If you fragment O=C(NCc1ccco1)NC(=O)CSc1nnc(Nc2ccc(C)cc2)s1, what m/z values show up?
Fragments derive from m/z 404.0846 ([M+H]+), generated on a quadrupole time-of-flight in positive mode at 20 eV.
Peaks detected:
81.0336 8 = C5H5O+
264.0268 14 = C11H10N3OS2+
281.0522 3 = C11H13N4OS2+
307.0327 100 = C12H11N4O2S2+
309.0291 10
361.0780 2
404.0846 3 = C17H18N5O3S2+
CCS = 199.1
